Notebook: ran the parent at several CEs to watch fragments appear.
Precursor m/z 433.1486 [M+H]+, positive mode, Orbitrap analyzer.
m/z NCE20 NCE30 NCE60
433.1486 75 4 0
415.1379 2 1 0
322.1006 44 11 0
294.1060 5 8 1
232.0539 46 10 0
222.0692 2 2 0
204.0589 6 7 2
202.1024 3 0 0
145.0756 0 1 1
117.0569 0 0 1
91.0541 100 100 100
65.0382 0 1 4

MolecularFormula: C24H21FN4OS
Any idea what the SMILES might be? O=C(CSc1nnc(Cc2ccccc2)n1Cc1ccccc1)Nc1ccc(F)cc1
